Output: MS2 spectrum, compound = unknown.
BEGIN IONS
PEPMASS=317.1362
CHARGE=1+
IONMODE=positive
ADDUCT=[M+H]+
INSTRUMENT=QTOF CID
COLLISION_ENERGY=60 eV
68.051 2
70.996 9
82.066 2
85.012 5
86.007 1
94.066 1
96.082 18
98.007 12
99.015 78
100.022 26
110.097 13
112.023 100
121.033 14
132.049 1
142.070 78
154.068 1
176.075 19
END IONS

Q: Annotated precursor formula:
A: C14H25N2O2S2+
Q: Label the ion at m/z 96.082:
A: C6H10N+
Q: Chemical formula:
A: C14H24N2O2S2
Q: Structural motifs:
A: sulfone; tertiary amine; thiazole
Q: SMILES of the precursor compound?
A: c1(CC(C)C)ncc(CN2CCC(C)S(=O)(=O)CC2)s1
Q: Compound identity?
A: 7-methyl-4-{[2-(2-methylpropyl)-1,3-thiazol-5-yl]methyl}-1lambda6,4-thiazepane-1,1-dione
